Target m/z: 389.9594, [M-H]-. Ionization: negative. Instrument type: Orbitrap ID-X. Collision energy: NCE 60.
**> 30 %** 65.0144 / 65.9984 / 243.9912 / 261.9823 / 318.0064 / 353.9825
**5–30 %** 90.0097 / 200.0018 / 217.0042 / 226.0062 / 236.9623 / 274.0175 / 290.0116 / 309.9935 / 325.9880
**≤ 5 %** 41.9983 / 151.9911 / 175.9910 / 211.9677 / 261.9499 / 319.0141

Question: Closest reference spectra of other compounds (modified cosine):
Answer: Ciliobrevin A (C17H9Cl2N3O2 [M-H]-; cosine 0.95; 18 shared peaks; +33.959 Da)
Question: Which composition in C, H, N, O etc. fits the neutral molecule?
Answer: C17H8Cl3N3O2
Question: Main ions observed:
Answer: 353.9825 C17H6Cl2N3O2-, 318.0064 C17H5ClN3O2-, 243.9912 C11H3ClN3O2-
Question: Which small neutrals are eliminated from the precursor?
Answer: ClH (hydrogen chloride) to 353.9825
Question: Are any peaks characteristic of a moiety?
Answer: 41.9983 = cyanate
Question: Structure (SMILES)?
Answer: Clc1ccc(C(O)=C(C#N)c2nc3cc(Cl)ccc3c(=O)[nH]2)c(Cl)c1
Question: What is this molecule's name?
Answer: Ciliobrevin D
